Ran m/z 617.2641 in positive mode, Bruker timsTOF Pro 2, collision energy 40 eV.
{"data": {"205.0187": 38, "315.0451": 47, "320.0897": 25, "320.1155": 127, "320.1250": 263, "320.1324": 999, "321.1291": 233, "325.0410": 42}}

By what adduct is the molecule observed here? [2M+Na]+
What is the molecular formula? C15H20FNO4
